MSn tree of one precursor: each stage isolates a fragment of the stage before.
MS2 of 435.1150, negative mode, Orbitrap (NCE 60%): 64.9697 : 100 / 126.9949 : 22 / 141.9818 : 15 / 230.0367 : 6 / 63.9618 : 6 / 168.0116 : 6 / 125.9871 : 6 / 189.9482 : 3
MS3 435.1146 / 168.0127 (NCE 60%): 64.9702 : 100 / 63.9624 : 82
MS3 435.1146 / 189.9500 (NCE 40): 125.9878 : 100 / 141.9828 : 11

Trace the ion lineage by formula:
C21H24ClN2O4S-, minus C14H18ClNO2 gives C7H6NO2S-
C21H24ClN2O4S-, minus C15H21N2O gives C6H3ClO3S-
ADDUCT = [M-H]-
FORMULA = C21H25ClN2O4S
SMILES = C1CCCCN(C(=O)COc2ccc(S(=O)(=O)NCc3ccccc3)cc2Cl)C1
